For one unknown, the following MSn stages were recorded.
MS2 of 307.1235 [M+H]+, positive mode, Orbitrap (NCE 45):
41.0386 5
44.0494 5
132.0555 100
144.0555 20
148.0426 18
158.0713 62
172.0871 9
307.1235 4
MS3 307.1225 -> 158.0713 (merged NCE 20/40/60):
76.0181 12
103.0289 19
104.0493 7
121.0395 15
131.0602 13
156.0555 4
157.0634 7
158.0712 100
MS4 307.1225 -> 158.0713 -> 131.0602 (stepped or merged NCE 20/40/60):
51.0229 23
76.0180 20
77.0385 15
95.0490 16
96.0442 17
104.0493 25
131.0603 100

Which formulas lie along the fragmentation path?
C14H19N4O2S+ -(C5H11NO2S)-> C9H8N3+ -(CHN)-> C8H7N2+
Give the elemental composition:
C14H18N4O2S
Top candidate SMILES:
CN(CC1CN(c2cccc(C#N)n2)C1)S(=O)(=O)C1CC1
Which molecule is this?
N-{[1-(6-cyanopyridin-2-yl)azetidin-3-yl]methyl}-N-methylcyclopropanesulfonamide
